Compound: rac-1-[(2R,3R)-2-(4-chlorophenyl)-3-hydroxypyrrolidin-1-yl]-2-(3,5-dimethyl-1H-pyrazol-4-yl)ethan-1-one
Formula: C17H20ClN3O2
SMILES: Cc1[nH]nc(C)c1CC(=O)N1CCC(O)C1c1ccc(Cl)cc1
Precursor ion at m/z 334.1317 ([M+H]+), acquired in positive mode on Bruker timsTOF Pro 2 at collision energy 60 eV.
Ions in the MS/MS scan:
**>30%** 109.076
**5-30%** 68.050; 125.015; 128.062
**<5%** 82.065; 111.000; 127.054; 137.071; 138.995
